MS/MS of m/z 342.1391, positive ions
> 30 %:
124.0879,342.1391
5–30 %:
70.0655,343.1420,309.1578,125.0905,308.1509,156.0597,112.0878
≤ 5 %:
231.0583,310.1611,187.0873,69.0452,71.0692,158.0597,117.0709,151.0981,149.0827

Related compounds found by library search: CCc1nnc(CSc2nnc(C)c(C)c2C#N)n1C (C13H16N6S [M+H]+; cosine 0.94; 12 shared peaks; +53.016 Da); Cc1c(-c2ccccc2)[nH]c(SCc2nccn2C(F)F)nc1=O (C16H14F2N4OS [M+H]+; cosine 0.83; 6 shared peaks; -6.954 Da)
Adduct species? [M+H]+
Provide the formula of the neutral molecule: C17H19N5OS
Which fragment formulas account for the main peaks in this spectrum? 156.0597 C6H10N3S+; 124.0879 C6H10N3+; 112.0878 C5H10N3+
Identify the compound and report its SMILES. CCc1nnc(CSc2nc(=O)c(C)c(-c3ccccc3)[nH]2)n1C
So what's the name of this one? 2-{[(5-ethyl-4-methyl-4H-1,2,4-triazol-3-yl)methyl]sulfanyl}-5-methyl-6-phenyl-1,4-dihydropyrimidin-4-one
Instrument: Bruker timsTOF Pro 2
Which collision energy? 20/40/60 eV combined
CCS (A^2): 180.0
